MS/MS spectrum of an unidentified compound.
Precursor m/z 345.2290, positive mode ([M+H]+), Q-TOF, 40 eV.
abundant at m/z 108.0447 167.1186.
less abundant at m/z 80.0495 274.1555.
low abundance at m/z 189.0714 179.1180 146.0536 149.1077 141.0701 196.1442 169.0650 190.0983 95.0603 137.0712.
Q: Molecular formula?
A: C19H28N4O2
Q: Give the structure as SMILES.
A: CC(C)Oc1ccc(CNCC2CCCOC2c2ccnn2C)cn1
